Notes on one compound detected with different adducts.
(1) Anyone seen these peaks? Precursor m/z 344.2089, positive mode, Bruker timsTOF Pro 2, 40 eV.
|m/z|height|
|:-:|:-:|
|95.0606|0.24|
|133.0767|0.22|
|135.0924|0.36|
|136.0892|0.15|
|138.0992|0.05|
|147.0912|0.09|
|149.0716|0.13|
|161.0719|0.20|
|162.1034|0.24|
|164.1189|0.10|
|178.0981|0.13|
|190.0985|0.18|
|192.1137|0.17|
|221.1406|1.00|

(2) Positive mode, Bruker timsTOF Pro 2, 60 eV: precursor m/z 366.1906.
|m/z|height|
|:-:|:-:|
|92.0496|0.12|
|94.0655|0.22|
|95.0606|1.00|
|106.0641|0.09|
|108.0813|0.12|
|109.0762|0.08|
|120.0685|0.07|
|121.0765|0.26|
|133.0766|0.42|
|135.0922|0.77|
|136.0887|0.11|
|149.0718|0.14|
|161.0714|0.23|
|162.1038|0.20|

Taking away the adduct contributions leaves 343.2016 from 344.2089 as [M+H]+; 343.2014 from 366.1906 as [M+Na]+.
Elemental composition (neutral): C18H25N5O2. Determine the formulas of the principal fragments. from the [M+Na]+ precursor, 161.0714 C9H9N2O+, 135.0922 C8H11N2+, 133.0766 C8H9N2+, 121.0765 C7H9N2+, 95.0606 C5H7N2+. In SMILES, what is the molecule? CNC(=O)C1CN(Cc2noc3c2CCCC3)CC1c1cnn(C)c1.
